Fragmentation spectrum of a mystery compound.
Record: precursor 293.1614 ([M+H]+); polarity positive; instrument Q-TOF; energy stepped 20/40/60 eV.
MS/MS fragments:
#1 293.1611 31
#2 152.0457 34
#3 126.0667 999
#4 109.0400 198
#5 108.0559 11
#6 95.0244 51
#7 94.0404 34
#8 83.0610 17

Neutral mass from [M+H]+: 293.1614 - 1.0073 = 292.1541 Da.
Even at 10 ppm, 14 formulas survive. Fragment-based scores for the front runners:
C14H20N4O3 +2.0 ppm, 100%
C12H25N2O4P -3.7 ppm, 81%
C8H21N8O2P +5.5 ppm, 97%
C12H17FN8 -6.5 ppm, 97%
Tie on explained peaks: C14H20N4O3 vs C12H17FN8. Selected C14H20N4O3 at +2.0 ppm, RDBE 7.
Working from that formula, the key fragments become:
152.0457 C6H6N3O2+, loss of C8H15NO
126.0667 C5H8N3O+, loss of C9H13NO2
109.0400 C5H5N2O+, loss of C9H16N2O2
95.0244 C4H3N2O+, loss of C10H18N2O2
94.0404 C4H4N3+, loss of C10H17NO3
Annotation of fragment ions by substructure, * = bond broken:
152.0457 *C(=O)Nc1ccnc(OC)n1
126.0667 *Nc1ccnc(OC)n1
109.0400 *c1ccnc(OC)n1
95.0244 *Oc1nccc(*)n1
With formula C14H20N4O3, the structure that explains the spectrum is COc1nccc(NC(=O)NC2CCOC(C3CC3)C2)n1.
